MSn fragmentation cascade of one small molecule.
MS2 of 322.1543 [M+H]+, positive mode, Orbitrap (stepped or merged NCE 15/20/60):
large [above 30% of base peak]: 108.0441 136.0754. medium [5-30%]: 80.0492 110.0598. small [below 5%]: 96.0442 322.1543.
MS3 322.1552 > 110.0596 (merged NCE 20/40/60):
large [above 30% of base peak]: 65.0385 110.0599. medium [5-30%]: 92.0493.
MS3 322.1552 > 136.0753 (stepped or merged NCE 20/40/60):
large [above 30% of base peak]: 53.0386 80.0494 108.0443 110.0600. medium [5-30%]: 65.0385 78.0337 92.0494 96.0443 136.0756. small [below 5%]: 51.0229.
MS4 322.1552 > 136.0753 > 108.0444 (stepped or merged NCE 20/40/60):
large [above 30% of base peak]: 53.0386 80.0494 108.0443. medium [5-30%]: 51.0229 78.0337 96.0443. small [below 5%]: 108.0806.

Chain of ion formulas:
C19H20N3O2+ -(C13H12N2O)-> C6H8NO+
C19H20N3O2+ -(C11H10N2O)-> C8H10NO+ -(C2H4)-> C6H6NO+
Assigned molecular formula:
C19H19N3O2
Record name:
N-[(2-ETHOXYPYRIDIN-3-YL)METHYL]-N-METHYLQUINOLINE-2-CARBOXAMIDE
Structure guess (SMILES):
CCOc1ncccc1CN(C)C(=O)c1ccc2ccccc2n1
